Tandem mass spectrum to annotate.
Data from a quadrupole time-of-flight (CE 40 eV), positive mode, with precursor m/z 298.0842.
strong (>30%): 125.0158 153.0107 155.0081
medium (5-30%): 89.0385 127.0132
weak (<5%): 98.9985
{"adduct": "[M+H]+", "neutral_mass": "297.0768", "precursor_ion": "C14H17ClNO4+", "formula": "C14H16ClNO4", "groups": "carboxylic acid, amide, methoxy, benzene ring, pyrrolidine, aryl chloride", "smiles": "COC1(C(=O)O)CCN(C(=O)c2cccc(C)c2Cl)C1"}
